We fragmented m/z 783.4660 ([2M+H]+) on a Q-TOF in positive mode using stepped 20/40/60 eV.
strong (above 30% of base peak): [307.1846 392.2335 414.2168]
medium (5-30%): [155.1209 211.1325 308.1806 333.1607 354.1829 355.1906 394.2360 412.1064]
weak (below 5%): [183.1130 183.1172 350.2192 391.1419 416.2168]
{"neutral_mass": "391.2271", "formula": "C21H30FN3O3", "smiles": "CC(C)NC(=O)N1CCCC1C(=O)N1CCC(OCc2ccc(F)cc2)CC1", "name": "(2S)-2-{4-[(4-fluorophenyl)methoxy]piperidine-1-carbonyl}-N-(propan-2-yl)pyrrolidine-1-carboxamide"}
